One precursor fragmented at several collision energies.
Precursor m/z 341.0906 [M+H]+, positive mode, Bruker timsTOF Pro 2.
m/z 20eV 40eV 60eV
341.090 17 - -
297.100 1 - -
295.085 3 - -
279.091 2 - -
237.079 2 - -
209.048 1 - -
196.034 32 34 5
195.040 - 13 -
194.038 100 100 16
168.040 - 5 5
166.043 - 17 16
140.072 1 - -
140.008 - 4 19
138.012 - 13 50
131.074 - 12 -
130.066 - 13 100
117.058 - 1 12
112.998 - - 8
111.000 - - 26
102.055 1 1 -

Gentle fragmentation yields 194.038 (C10H9ClNO+) as the main ion, while stronger fragmentation makes 130.066 (C9H8N+) the main ion.
{"fragments": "194.038 C10H9ClNO+, 166.043 C9H9ClN+, 138.012 C7H5ClN+, 131.074 C9H9N+, 130.066 C9H8N+, 117.058 C8H7N+, 111.000 C6H4Cl+", "formula": "C15H17ClN2O5", "smiles": "COC(C)(C(=O)O)C(=O)NC1CC(=O)N(c2ccccc2Cl)C1"}
